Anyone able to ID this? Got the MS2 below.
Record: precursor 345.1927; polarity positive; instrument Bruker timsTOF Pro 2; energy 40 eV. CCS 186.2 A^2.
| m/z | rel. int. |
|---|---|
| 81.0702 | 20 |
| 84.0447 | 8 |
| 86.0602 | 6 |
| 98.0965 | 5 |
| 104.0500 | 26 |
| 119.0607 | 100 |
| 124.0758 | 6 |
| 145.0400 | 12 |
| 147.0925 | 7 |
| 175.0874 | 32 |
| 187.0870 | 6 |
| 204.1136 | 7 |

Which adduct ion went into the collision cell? [M+H]+
Formula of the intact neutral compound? C18H24N4O3
How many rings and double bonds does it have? 9
Functional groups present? alcohol; urea; benzene ring
Best-matching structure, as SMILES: CC(CNC(=O)NCC1CCC(O)C1)c1nc(-c2ccccc2)no1
Compound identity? 3-[(3-hydroxycyclopentyl)methyl]-1-[2-(3-phenyl-1,2,4-oxadiazol-5-yl)propyl]urea
